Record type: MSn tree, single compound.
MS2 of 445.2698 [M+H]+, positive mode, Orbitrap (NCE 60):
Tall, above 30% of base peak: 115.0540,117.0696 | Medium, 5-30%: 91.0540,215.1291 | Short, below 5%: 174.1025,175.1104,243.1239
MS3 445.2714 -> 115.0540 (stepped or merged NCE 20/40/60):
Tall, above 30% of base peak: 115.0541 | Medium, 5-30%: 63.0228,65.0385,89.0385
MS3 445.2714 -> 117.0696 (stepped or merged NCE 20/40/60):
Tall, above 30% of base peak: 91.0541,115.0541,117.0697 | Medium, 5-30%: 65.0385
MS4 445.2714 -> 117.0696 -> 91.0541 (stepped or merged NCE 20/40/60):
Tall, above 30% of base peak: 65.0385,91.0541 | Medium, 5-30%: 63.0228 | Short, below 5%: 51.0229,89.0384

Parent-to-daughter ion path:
C26H33N6O+ -(C17H26N6O)-> C9H7+
C26H33N6O+ -(C17H24N6O)-> C9H9+ -(C2H2)-> C7H7+
{"formula": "C26H32N6O", "smiles": "c1(C)cc(C)nc(-n2nc(C)c(CC(=O)N3CCN(CC=Cc4ccccc4)CC3)c2C)n1"}
